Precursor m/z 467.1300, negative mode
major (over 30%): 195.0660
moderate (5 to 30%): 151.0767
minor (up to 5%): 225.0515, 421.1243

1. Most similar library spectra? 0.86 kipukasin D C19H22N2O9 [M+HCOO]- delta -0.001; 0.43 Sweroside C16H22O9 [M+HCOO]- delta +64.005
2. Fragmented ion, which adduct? [M+HCOO]-
3. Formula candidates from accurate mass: C20H29ClF2OS2 (+0.4 ppm), C19H22N2O9 (-1.7 ppm), C12H19FN8O8 (+1.9 ppm), C18H25F2O7P (+2.8 ppm); 107 CHNOPSFCl formulas within 5 ppm
4. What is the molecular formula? C19H22N2O9
5. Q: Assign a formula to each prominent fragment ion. 195.0660 C10H11O4-, 151.0767 C9H11O2-
6. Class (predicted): Pyrimidine nucleosides
7. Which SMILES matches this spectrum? COc1cc(C)c(C(=O)OC2C(O)C(CO)OC2n2ccc(=O)[nH]c2=O)c(OC)c1
8. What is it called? kipukasin E
9. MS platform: Orbitrap ID-X
10. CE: NCE 20
